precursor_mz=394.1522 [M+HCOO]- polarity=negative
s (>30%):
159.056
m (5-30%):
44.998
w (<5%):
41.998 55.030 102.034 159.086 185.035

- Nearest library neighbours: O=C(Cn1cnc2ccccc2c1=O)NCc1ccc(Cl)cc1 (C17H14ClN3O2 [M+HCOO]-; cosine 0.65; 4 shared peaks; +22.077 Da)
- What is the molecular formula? C19H19N5O2
- Give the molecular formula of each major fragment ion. 159.056 C9H7N2O-
- Structure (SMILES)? O=C(Cc1n[nH]c(=O)c2ccccc12)NC1CCN(c2ccccn2)C1
- MS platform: Orbitrap ID-X
- Energy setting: NCE 60
